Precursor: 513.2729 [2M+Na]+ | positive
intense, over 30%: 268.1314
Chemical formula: C15H19NO2. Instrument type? Bruker timsTOF Pro 2. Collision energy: 20 eV. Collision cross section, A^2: 240.6.
